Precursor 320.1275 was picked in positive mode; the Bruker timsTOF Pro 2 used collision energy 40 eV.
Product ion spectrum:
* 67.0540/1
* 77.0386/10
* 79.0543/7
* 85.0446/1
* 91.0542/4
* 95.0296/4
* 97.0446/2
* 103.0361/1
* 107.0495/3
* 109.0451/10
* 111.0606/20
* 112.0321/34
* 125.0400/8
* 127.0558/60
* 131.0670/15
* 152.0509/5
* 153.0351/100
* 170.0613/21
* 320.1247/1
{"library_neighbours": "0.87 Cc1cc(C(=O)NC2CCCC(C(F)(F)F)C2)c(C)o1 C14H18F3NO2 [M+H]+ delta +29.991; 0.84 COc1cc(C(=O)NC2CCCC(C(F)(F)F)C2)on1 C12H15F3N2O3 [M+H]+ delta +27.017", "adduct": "[M+H]+", "candidate_formulas": "C18H19F2NS (-1.3 ppm), C10H23FNO7P (+1.9 ppm), C15H17F4NO2 (+2.1 ppm), C15H20F3NOS (-4.8 ppm), C14H19F2NO5 (-9.1 ppm); 52 CHNOPSFCl formulas within 10 ppm", "formula": "C15H17F4NO2", "diagnostic_ions": "109.0451 = fluorobenzyl, 77.0386 = phenyl", "smiles": "COc1ccc(C(=O)NC2CCCC(C(F)(F)F)C2)cc1F"}
